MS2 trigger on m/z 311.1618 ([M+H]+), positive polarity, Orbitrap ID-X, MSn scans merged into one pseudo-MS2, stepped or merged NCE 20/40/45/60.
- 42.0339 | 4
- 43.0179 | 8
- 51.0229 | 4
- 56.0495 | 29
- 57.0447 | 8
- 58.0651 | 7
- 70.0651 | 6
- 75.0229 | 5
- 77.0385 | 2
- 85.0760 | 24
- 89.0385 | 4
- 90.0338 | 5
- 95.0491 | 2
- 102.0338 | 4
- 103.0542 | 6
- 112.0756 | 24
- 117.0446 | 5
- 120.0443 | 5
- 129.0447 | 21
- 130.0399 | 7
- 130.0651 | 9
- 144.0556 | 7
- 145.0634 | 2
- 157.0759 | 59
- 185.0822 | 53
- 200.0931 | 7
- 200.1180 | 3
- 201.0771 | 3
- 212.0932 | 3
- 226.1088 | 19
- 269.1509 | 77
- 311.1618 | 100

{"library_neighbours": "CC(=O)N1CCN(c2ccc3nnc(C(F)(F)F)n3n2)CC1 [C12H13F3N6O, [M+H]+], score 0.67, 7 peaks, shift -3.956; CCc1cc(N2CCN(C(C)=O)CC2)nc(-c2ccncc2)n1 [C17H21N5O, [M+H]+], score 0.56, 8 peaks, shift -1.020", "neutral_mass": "310.1542", "formula": "C16H18N6O", "precursor_ion": "C16H19N6O+", "rdbe": "11", "smiles": "CC(=O)N1CCN(c2nn3c(C)nnc3c3ccccc23)CC1"}
